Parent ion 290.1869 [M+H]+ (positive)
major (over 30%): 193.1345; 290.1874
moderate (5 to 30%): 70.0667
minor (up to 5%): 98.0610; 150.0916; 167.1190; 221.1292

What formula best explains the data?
C16H23N3O2
Product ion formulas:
193.1345 C11H17N2O+; 70.0667 C4H8N+
Functional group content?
amide; methoxy; secondary amine; aniline nitrogen; benzene ring; piperazine; pyrrolidine
Report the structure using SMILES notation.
COc1ccccc1N1CCN(C(=O)C2CCCN2)CC1
Which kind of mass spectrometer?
Bruker timsTOF Pro 2
Collision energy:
20 eV
Collision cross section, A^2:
175.8
